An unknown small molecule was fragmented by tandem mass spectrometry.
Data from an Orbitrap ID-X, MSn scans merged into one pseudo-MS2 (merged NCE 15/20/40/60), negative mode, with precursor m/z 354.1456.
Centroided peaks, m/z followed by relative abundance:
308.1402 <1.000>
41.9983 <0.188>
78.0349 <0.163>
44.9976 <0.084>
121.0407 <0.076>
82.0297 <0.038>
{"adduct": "[M+HCOO]-", "precursor_ion": "C19H20N3O4-", "diagnostic_ions": "41.9983 = cyanate", "formula": "C18H19N3O2", "rdbe": "11", "smiles": "O=C(NCC1CC(=O)N(Cc2ccccc2)C1)c1cccnc1"}
